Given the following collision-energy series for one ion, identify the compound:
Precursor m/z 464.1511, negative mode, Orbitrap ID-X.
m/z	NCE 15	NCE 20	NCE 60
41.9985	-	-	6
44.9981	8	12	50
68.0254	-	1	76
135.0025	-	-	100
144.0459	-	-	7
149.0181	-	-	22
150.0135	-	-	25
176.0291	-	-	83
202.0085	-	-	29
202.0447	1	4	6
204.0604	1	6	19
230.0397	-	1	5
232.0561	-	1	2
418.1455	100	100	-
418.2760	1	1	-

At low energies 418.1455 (C21H20N7OS-) dominates the spectrum; 135.0025 (C6H3N2S-) does so at high energies.
Q: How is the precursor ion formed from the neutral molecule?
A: [M+HCOO]-
Q: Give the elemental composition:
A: C21H21N7OS
Q: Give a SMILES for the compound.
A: O=C(NCc1cccc(Cn2cncn2)c1)C1CCCN1c1ncnc2sccc12
